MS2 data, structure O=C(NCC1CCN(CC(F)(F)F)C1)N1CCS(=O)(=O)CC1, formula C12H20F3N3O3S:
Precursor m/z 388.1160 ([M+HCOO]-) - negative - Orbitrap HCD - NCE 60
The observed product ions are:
MAJOR (> 30 %): [63.9623 [O2S-]; 44.9980]
MODERATE (5–30 %): [134.0285 [C4H8NO2S-]; 70.0662 [C4H8N-]; 64.9702 [HO2S-]; 41.9984 [CNO-]]
MINOR (≤ 5 %): [204.0961; 135.0442; 78.9860 [CH3O2S-]]
